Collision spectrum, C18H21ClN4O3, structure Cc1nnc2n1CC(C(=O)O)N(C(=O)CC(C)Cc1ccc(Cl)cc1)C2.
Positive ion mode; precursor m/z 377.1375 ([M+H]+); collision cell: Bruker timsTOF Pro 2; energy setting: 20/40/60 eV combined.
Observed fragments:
84.056(4%)[C3H6N3+] 89.039(2%)[C7H5+] 96.056(47%)[C4H6N3+] 115.055(3%)[C9H7+] 122.071(3%)[C6H8N3+] 125.016(100%)[C7H6Cl+] 129.103(3%) 139.099(97%)[C6H11N4+] 141.071(13%)[C11H9+] 142.078(30%)[C11H10+] 153.046(3%)[C9H10Cl+] 177.047(15%)[C11H10Cl+] 183.088(55%)[C7H11N4O2+] 195.058(27%)[C11H12ClO+] 333.148(7%)[C17H22ClN4O+] 359.128(6%)[C18H20ClN4O2+] 377.138(62%)[C18H22ClN4O3+]
CCS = 179.1
